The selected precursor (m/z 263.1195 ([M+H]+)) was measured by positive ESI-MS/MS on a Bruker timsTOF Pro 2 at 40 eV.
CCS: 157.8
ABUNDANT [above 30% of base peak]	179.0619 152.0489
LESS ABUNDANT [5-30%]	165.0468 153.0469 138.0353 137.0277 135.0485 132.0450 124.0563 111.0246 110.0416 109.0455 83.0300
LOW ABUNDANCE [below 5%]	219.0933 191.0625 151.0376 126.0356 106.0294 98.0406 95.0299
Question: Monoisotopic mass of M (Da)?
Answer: 262.1118
Question: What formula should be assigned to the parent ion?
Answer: C14H16FN2O2+
Question: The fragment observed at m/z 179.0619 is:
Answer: C9H8FN2O+
Question: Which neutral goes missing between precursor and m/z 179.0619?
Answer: C5H8O
Question: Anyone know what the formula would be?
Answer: C14H15FN2O2
Question: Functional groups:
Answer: benzene ring, aryl fluoride
Question: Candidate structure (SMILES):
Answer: Fc1cccc2oc(N3CCOCC4(CC4)C3)nc12
Question: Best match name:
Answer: 8-(4-fluoro-1,3-benzoxazol-2-yl)-5-oxa-8-azaspiro[2.6]nonane
